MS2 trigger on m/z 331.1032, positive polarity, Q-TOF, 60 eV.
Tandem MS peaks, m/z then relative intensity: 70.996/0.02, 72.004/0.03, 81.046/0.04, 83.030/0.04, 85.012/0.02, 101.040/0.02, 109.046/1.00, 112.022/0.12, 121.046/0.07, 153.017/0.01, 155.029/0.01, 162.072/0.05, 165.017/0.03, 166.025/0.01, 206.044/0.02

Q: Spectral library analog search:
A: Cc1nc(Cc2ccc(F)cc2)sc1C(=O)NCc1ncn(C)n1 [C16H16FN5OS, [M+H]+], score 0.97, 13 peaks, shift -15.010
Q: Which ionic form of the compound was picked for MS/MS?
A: [M+H]+
Q: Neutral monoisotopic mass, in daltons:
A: 330.0951
Q: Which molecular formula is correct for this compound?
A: C16H15FN4OS
Q: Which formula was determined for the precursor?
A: C16H16FN4OS+
Q: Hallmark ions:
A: 109.046 = fluorobenzyl
Q: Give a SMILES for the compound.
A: Cc1nc(Cc2ccc(F)cc2)sc1C(=O)NCc1cc[nH]n1
